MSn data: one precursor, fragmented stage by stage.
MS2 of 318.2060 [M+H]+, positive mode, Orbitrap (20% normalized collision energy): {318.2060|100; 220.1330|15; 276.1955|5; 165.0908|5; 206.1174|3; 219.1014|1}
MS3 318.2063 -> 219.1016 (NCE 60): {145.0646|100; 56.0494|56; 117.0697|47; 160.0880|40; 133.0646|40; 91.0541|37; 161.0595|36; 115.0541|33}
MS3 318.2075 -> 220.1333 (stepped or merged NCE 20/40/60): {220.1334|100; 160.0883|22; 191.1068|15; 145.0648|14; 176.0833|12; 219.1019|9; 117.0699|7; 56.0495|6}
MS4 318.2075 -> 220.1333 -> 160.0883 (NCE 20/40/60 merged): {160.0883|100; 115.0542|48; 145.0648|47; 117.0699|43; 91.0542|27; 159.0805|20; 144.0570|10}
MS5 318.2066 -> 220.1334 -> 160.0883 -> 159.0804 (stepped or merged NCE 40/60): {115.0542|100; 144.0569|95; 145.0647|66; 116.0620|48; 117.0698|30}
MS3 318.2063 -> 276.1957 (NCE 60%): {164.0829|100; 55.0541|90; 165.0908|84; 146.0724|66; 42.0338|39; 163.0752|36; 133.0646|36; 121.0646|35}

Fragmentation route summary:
C19H28NO3+ -(C6H13N)-> C13H15O3+
C19H28NO3+ -(C6H10O)-> C13H18NO2+ -(C2H6NO)-> C11H12O+ -(H)-> C11H11O+
C19H28NO3+ -(C2H2O)-> C17H26NO2+
1. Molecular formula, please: C19H27NO3
2. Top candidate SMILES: COc1cc2c(cc1OC)C1CC(=O)C(CC(C)C)CN1CC2
3. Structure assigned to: Tetrabenazine
